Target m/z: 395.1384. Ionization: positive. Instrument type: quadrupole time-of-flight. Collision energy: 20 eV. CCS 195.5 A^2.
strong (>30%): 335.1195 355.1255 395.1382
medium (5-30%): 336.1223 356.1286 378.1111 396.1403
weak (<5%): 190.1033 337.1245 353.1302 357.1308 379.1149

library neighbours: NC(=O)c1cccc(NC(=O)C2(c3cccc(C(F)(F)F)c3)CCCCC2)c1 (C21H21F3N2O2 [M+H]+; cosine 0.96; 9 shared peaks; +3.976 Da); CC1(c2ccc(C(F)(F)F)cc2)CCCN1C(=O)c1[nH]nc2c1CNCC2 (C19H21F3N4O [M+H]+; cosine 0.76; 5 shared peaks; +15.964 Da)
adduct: [M+H]+
candidate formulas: C20H18F4N2O2 (+1.7 ppm), C14H23FN4O6S (-2.8 ppm), C15H29Cl2FO6 (-3.5 ppm), C16H14F4N8 (+8.5 ppm), C18H26ClF2O3P (+8.9 ppm); 155 CHNOPSFCl formulas within 10 ppm
formula: C20H18F4N2O2
precursor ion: C20H19F4N2O2+
smiles: NC(=O)c1cc(NC(=O)C2(c3cccc(C(F)(F)F)c3)CCCC2)ccc1F
